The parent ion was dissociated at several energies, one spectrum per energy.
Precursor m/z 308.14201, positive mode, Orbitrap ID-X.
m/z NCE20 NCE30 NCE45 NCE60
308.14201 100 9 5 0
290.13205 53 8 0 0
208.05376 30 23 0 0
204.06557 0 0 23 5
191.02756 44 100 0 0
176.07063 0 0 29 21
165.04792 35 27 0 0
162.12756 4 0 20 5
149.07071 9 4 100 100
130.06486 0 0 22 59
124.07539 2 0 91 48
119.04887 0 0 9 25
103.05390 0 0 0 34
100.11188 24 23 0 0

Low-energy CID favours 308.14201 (C15H22N3O2S+), whereas high-energy CID favours 149.07071 (C8H9N2O+).
ADDUCT	[M+H]+
FRAGMENTS	290.13205 C15H20N3OS+; 208.05376 C9H10N3OS+; 191.02756 C9H7N2OS+; 176.07063 C10H10NO2+; 165.04792 C8H9N2S+; 149.07071 C8H9N2O+; 124.07539 C7H10NO+; 100.11188 C6H14N+
FORMULA	C15H21N3O2S
SMILES	C(=O)(NC(C)(C)C(C)(C)O)c1cc(-c2csc(C)n2)c[nH]1
